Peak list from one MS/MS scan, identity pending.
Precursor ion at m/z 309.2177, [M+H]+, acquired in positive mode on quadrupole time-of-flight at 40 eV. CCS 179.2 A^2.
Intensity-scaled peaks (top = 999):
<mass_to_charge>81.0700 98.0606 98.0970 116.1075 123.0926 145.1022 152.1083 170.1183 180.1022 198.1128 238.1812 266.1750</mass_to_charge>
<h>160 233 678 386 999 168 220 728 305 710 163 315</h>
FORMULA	C17H28N2O3
SMILES	CN1CC(C(=O)N2CCC(COC3CCCC3)CC2)CC1=O
